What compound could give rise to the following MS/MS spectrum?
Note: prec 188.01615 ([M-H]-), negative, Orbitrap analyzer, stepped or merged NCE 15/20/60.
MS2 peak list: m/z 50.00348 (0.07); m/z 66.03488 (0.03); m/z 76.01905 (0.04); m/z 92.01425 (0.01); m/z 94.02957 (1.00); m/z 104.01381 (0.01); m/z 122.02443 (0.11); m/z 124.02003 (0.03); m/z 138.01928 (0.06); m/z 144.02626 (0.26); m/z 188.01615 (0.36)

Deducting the [M-H]- adduct from the precursor gives 188.01615 + 1.0073 = 189.0234 Da.
Accurate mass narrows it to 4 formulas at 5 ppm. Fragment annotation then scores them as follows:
C5H7F4NS -0.6 ppm, 5%
C4H10Cl2FN3 -0.8 ppm, 1%
C7H5F2NO3 -1.7 ppm, 100%
C10H4FNO2 +4.3 ppm, 10%
m/z 94.02957 fits C5H4NO- from C7H5F2NO3 but has no sub-formula in C10H4FNO2.
On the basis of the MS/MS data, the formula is C7H5F2NO3 (-1.7 ppm; 5 rings and double bonds).
Going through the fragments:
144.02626 C6H4F2NO-, loss of carbon dioxide (CO2)
138.01928 C6H4NO3-, loss of CF2
122.02443 C6H4NO2-, loss of CF2O
94.02957 C5H4NO-, loss of C2F2O2
76.01905 C5H2N-, loss of C2H2F2O3
Identified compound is 6-(Difluoromethoxy)picolinic acid; C7H5F2NO3; FC(F)Oc1cccc(C(=O)O)n1
